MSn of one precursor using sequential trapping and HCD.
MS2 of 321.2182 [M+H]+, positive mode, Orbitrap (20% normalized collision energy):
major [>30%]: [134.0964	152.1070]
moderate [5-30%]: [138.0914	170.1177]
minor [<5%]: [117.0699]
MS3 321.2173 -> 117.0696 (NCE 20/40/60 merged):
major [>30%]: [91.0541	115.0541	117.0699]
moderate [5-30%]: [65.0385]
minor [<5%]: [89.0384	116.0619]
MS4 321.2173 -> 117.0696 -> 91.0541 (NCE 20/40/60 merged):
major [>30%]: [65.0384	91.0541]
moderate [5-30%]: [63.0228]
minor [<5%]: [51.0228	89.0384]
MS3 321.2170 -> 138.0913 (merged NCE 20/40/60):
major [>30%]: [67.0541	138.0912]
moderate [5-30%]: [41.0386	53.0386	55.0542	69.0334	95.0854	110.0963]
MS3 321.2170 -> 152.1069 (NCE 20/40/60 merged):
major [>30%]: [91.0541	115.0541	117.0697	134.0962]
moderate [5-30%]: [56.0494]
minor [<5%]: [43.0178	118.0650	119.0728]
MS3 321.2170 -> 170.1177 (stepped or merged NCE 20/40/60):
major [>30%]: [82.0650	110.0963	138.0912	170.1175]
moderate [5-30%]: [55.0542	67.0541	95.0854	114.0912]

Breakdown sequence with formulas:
C18H29N2O3+ -(C9H20N2O3)-> C9H9+ -(C2H2)-> C7H7+
C18H29N2O3+ -(C10H17NO2)-> C8H12NO+
C18H29N2O3+ -(C9H15NO2)-> C9H14NO+
C18H29N2O3+ -(C9H13NO)-> C9H16NO2+
formula	C18H28N2O3
smiles	COC(C1CCCN1)C(C)C(=O)NC(C)C(O)c1ccccc1
name	Dap-NE
